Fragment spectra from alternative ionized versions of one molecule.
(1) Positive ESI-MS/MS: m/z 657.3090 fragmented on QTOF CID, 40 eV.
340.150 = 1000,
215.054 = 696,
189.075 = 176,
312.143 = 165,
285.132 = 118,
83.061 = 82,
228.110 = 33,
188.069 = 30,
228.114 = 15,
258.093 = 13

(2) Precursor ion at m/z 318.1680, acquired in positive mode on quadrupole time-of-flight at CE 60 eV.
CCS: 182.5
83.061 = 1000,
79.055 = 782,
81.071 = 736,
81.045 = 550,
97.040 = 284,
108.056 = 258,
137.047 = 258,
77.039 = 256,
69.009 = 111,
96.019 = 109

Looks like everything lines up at 317.1599 from 657.3090 as [2M+Na]+, 317.1607 from 318.1680 as [M+H]+ neutral.
{"formula": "C14H19N7O2", "fragments": "from the [M+H]+ precursor, 97.040 C4H5N2O+, 83.061 C4H7N2+, 81.071 C6H9+, 81.045 C4H5N2+, 79.055 C6H7+", "smiles": "Cc1nc(Cn2nnc(NC(=O)NC3CC=CCC3)c2C)no1"}
